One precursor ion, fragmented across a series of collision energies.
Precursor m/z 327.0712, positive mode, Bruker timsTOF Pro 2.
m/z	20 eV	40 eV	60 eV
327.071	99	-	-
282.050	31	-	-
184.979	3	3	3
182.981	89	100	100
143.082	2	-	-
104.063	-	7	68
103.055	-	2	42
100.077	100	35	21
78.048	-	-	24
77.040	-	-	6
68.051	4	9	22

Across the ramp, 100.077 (C5H10NO+) is the base peak at the low end and 182.981 (C8H8Br+) at the high end.
Precursor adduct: [M+H]+. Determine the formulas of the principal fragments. 282.050 C13H17BrNO+, 182.981 C8H8Br+, 104.063 C8H8+, 103.055 C8H7+, 100.077 C5H10NO+, 78.048 C6H6+, 68.051 C4H6N+. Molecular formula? C14H19BrN2O2. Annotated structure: COC1CNC(C(=O)NCc2ccc(Br)cc2C)C1.
